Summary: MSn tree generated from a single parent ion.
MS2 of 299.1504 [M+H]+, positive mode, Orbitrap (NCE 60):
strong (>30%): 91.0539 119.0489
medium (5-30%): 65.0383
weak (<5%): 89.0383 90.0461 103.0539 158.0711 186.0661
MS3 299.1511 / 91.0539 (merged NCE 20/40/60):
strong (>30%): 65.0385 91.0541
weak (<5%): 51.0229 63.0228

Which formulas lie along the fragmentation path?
C16H19N4O2+, minus C9H12N4O2 gives C7H7+
1. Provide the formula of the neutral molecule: C16H18N4O2
2. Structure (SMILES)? O=C(c1cccc(Cn2ccnn2)c1)N1CC2COCC2C1
